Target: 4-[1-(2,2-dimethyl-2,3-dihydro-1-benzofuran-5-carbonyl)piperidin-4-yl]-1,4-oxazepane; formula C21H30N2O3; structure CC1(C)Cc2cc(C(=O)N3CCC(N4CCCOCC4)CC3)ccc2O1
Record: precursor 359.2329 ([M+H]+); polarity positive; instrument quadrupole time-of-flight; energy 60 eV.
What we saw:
strong (>30%): 133.029 [C8H5O2+] 175.076 [C11H11O2+]
medium (5-30%): 91.055 [C7H7+] 117.071 [C9H9+] 119.086 [C9H11+] 132.058 [C9H8O+] 147.081 [C10H11O+]
weak (<5%): 77.039 [C6H5+] 103.055 [C8H7+] 104.062 [C8H8+] 105.034 [C7H5O+] 107.050 [C7H7O+]
